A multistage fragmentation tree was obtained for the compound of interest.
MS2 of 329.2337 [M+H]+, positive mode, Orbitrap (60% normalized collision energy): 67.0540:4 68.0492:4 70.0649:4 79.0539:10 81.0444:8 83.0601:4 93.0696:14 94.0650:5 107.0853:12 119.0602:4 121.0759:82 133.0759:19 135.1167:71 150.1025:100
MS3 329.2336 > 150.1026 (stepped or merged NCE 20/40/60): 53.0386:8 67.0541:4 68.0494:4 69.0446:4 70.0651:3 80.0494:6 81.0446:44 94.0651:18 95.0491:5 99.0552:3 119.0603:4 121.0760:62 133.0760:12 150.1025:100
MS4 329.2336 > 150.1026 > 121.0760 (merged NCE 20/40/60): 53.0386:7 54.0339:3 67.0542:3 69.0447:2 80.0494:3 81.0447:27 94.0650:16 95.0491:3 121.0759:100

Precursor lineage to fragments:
C19H29N4O+ -(C11H17NO)-> C8H12N3+ -(CH3N)-> C7H9N2+
Question: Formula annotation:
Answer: C19H28N4O
Question: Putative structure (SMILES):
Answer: C12CC3CC(C1)C(NC(=O)CN1CCCC1c1ccn[nH]1)C(C3)C2
